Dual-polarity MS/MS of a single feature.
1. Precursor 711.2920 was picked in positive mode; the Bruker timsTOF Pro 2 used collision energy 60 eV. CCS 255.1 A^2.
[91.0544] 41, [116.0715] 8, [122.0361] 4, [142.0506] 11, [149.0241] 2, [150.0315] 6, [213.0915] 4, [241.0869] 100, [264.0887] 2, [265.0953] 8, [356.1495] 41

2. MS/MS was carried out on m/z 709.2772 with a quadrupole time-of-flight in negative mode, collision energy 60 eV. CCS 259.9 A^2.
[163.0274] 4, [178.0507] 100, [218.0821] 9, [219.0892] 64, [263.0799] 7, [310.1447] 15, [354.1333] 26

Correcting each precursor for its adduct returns 355.1424 from 711.2920 as [2M+H]+; 355.1422 from 709.2772 as [2M-H]-.
1. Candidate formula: C20H21NO5
2. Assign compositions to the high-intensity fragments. from the [2M+H]+ precursor, 356.1495 C20H22NO5+; 241.0869 C15H13O3+; 142.0506 C6H8NO3+; 116.0715 C5H10NO2+; 91.0544 C7H7+
3. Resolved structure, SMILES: COc1cc(C(=O)N2CCC(C(=O)O)C2)ccc1OCc1ccccc1
